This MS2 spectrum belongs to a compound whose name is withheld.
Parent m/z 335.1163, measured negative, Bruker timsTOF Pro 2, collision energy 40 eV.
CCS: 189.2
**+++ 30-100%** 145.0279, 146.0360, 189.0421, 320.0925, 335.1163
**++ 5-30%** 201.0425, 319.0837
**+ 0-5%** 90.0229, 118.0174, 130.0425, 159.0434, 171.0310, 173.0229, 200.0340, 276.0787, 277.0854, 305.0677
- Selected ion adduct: [M-H]-
- Which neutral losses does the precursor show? CH3 (a methyl radical) to 320.0925
- Based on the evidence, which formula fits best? C18H16N4O3
- Compound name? N-(4-methoxy-2,3-dihydro-1H-inden-1-yl)-4-oxo-3H,4H-pyrido[3,4-d]pyrimidine-6-carboxamide
- Structure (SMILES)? COc1cccc2c1CCC2NC(=O)c1cc2c(=O)[nH]cnc2cn1
